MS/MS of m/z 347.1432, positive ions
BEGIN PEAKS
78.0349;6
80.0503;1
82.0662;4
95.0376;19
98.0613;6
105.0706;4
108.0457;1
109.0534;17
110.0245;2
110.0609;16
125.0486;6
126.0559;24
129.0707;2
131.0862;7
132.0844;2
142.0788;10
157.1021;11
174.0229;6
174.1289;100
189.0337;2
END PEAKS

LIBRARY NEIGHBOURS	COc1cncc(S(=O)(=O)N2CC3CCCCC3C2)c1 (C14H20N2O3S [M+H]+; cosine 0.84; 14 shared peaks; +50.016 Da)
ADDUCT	[M+H]+
FORMULA	C18H22N2O3S
SMILES	COc1ccc(S(=O)(=O)N2CC(c3ccc(C)cc3)CC2C)cn1
INSTRUMENT	Bruker timsTOF Pro 2
COLLISION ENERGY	40 eV
CCS	186.4
